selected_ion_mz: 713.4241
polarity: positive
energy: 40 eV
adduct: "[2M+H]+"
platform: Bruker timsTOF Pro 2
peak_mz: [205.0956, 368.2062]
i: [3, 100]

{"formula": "C21H28N2O3", "precursor_ion": "C42H57N4O6+", "groups": "amide; benzene ring; morpholine", "smiles": "CC1(C)CN(C(=O)c2cccc(NC(=O)C3CC3)c2)CC2(CCCC2)O1", "name": "N-(3-{7,7-dimethyl-6-oxa-9-azaspiro[4.5]decane-9-carbonyl}phenyl)cyclopropanecarboxamide"}
